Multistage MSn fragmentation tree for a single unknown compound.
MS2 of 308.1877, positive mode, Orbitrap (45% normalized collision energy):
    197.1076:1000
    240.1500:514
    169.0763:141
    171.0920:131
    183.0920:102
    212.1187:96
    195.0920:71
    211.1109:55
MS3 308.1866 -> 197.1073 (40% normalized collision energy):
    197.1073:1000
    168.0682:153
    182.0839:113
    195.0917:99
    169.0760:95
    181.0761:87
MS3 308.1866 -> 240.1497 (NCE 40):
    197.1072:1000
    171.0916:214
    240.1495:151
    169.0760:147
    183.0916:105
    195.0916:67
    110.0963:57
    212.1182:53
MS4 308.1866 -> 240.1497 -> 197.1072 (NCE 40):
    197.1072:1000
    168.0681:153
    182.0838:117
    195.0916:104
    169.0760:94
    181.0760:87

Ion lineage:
C18H22N5+ -(C5H9N3)-> C13H13N2+
C18H22N5+ -(C3H4N2)-> C15H18N3+ -(C2H5N)-> C13H13N2+
What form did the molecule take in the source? [M+H]+. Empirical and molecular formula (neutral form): C18H21N5. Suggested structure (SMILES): c1cnc2nc(C3CCN(CCn4cccn4)CC3)ccc2c1.
